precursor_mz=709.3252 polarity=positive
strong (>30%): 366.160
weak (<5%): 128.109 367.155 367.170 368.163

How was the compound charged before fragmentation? [2M+Na]+
MolecularFormula: C19H22FN3O2
Substructures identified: amide, lactam, benzene ring, indole, aryl fluoride
Enter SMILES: O=C(c1c[nH]c2cccc(F)c12)N1CCCC(N2CCCC2=O)CC1
Instrument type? Bruker timsTOF Pro 2
CE: 60 eV
Collision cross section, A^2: 257.0
